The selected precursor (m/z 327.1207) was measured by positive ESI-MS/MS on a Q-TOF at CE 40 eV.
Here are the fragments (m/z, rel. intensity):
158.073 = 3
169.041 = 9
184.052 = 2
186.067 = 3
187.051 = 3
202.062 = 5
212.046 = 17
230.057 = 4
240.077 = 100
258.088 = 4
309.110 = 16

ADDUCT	[M+H]+
FORMULA	C15H14N6O3
SMILES	O=C(CCn1cncn1)Nc1cccc(-n2ccc(C(=O)O)n2)c1
